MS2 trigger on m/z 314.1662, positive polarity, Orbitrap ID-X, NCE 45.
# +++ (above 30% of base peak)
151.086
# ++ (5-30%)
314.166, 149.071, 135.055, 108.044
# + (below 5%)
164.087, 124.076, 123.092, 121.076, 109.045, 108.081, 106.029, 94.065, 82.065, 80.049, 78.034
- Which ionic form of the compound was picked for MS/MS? [M+H]+
- Assigned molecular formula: C18H20FN3O
- Product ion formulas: 151.086 C8H11N2O+; 149.071 C8H9N2O+; 135.055 C7H7N2O+
- From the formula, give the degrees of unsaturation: 10
- SMILES: CN(C)c1ccc(C(=O)N2CCC(c3ccccc3F)C2)cn1
